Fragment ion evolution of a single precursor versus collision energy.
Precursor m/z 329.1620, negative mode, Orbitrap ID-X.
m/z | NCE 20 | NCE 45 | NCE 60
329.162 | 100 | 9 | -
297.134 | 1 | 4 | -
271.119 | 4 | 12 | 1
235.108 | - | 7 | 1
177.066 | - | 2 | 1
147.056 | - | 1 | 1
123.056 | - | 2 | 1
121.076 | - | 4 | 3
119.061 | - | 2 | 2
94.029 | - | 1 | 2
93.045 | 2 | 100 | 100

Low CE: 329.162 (C17H21N4O3-) most intense. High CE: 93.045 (C5H5N2-) most intense.
Adduct	[M-H]-
Formula	C17H22N4O3
Smiles	COCCOc1cc(CNC(=O)C2CCc3nc[nH]c3C2)ccn1
